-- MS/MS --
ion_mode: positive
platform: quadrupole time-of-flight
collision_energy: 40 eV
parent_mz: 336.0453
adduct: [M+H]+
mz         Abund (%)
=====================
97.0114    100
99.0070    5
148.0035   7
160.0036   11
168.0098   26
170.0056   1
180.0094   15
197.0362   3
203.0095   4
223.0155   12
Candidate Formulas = C12H12F3N3OS2 (+1.9 ppm), C12H10ClN7OS (+7.2 ppm), C16H8F3NO4 (-7.5 ppm); 96 CHNOPSFCl formulas within 10 ppm
Formula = C12H12F3N3OS2
Fragments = 223.0155 C7H6F3N2OS+, 180.0094 C6H5F3NS+, 168.0098 C5H5F3NS+
Rdbe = 7
Groups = urea; thiophene; thiazole; trifluoromethyl
Name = 1-[(thiophen-2-yl)methyl]-3-{2-[4-(trifluoromethyl)-1,3-thiazol-2-yl]ethyl}urea
Smiles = c1(C(F)(F)F)csc(CCNC(=O)NCc2cccs2)n1
